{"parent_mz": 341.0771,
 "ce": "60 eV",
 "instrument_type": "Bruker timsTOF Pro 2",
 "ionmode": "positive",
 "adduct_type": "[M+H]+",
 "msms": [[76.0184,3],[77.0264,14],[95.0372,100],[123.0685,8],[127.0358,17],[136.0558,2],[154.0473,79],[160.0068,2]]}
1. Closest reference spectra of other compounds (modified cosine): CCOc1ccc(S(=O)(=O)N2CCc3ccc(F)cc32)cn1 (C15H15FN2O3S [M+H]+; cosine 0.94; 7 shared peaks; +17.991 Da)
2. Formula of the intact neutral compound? C15H14F2N2O3S
3. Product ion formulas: 154.0473 C8H6F2N+; 127.0358 C7H5F2+; 77.0264 C5H3N+
4. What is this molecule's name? 1-[(6-ethoxypyridin-3-yl)sulfonyl]-4,6-difluoro-2,3-dihydro-1H-indole
5. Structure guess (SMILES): S(=O)(=O)(c1ccc(OCC)nc1)N1CCc2c(F)cc(F)cc21
